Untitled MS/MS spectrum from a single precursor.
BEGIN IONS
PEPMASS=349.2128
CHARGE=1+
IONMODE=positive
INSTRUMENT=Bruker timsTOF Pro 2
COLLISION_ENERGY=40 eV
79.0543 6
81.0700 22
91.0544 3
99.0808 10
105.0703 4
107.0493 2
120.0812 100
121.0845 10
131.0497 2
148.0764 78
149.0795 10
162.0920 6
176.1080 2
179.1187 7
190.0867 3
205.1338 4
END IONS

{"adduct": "[M+H]+", "neutral_mass": "348.2049", "precursor_ion": "C19H29N2O4+", "fragments": "205.1338 C12H17N2O+, 179.1187 C10H15N2O+, 162.0920 C10H12NO+, 148.0764 C9H10NO+, 120.0812 C8H10N+, 99.0808 C6H11O+, 81.0700 C6H9+, 79.0543 C6H7+", "diagnostic_ions": "91.0544 = benzyl/tropylium", "formula": "C19H28N2O4", "rdbe": "7", "groups": "amide, benzene ring", "name": "N-methyl-4-({N-methyl-2-[(oxan-2-yl)methoxy]propanamido}methyl)benzamide", "smiles": "CNC(=O)c1ccc(CN(C)C(=O)C(C)OCC2CCCCO2)cc1"}
